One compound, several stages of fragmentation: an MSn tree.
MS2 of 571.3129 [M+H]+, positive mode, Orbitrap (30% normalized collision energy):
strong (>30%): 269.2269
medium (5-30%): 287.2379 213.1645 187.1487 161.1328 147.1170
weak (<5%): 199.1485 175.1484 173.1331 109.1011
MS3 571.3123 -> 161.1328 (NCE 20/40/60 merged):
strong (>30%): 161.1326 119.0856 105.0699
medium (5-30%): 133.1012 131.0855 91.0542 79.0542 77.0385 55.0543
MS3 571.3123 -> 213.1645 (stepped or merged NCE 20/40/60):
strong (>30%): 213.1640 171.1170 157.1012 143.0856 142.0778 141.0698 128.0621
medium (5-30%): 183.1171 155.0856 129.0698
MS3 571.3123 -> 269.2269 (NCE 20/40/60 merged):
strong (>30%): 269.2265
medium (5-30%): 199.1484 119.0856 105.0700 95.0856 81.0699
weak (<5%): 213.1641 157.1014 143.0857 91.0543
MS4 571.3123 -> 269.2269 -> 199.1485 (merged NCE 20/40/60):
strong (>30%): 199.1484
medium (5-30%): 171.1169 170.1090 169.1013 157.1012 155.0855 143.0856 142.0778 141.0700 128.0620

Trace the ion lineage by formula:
C29H47O11+ -(C17H30O11)-> C12H17+
C29H47O11+ -(C13H26O11)-> C16H21+
C29H47O11+ -(C9H18O11)-> C20H29+ -(C5H10)-> C15H19+
- Which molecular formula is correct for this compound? C29H46O11
- Which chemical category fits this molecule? Terpene glycosides
- Suggested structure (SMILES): C=C1C(OC2OC(CO)C(O)C(O)C2O)CC2C(C)(C)C(O)CCC2(C)C1CCC(C)=CCOC(=O)CC(=O)O
